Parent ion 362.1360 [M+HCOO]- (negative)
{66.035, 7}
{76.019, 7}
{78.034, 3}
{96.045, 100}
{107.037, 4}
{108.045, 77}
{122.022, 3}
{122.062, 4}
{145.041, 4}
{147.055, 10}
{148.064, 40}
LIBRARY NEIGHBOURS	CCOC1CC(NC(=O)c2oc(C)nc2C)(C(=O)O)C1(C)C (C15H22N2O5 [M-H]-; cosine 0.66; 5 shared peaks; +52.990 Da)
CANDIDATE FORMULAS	C16H19N3O4 (+0.8 ppm), C14H24NO5P (-4.5 ppm), C11H25FNO6P (-8.1 ppm), C11H25F2N3OS2 (-9.2 ppm), C12H15N9O2 (+9.2 ppm); 42 CHNOPSFCl formulas within 10 ppm
FORMULA	C16H19N3O4
GROUPS	methoxy; urea; pyridine; furan
SMILES	COc1ccc(C2OCCC2NC(=O)NCc2ccco2)cn1
INSTRUMENT	Bruker timsTOF Pro 2
COLLISION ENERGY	60 eV
CCS	189.9
